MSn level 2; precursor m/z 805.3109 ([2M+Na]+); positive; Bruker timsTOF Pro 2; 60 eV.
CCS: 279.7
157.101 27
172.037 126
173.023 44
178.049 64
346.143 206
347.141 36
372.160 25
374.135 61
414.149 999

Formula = C21H23F2NO4
Smiles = COc1ccc(C(=O)NCC2(c3ccccc3)CCOCC2)c(OC(F)F)c1
